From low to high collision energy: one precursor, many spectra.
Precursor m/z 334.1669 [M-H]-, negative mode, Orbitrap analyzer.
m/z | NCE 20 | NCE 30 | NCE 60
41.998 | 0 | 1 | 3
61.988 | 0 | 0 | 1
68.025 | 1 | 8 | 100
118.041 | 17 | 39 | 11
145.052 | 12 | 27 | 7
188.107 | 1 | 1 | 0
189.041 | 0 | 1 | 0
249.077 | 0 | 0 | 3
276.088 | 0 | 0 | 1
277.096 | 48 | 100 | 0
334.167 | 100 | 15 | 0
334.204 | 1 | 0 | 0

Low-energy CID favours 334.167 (C19H20N5O-), whereas high-energy CID favours 68.025 (C2H2N3-).
Question: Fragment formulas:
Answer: 277.096 C15H11N5O-; 145.052 C7H5N4-; 68.025 C2H2N3-
Question: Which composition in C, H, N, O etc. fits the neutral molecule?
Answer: C19H21N5O
Question: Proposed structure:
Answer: CC(C)(C)C(NC(=O)c1ccnc(-n2cncn2)c1)c1ccccc1
